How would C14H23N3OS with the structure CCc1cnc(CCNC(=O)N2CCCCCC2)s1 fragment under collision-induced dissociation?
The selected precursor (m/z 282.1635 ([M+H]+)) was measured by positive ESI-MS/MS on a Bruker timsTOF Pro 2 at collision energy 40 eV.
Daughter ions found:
LARGE (over 30%): [140.053 [C7H10NS+], 183.059 [C8H11N2OS+]]
MEDIUM (5 to 30%): [87.027, 100.113 [C6H14N+], 125.030 [C6H7NS+], 126.092 [C7H12NO+], 127.046 [C6H9NS+]]
SMALL (up to 5%): [83.086 [C6H11+], 98.097 [C6H12N+], 112.023 [C5H6NS+]]
